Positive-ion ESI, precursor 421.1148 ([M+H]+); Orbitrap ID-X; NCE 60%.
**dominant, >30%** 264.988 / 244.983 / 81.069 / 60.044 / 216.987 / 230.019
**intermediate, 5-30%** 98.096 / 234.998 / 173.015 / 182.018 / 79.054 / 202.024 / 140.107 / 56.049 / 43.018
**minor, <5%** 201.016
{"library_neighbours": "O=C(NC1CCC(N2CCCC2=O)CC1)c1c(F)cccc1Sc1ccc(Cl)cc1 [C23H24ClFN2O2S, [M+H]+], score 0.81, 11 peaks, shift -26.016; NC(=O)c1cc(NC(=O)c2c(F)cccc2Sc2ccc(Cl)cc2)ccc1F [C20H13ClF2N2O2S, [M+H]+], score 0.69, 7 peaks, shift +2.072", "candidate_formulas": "C21H22ClFN2O2S (+0.2 ppm), C22H20N4OS2 (-0.8 ppm), C19H18F6N2S (-4.7 ppm); 126 CHNOPSFCl formulas within 5 ppm", "formula": "C21H22ClFN2O2S", "precursor_ion": "C21H23ClFN2O2S+", "fragments": "264.988 C13H7ClFOS+; 216.987 C12H6ClS+; 202.024 C12H7FS+; 182.018 C12H6S+; 98.096 C6H12N+; 81.069 C6H9+; 79.054 C6H7+; 60.044 C2H6NO+", "smiles": "CC(=O)NC1CCC(NC(=O)c2c(F)cccc2Sc2ccc(Cl)cc2)CC1", "name": "2-[(4-chlorophenyl)sulfanyl]-N-(4-acetamidocyclohexyl)-6-fluorobenzamide"}
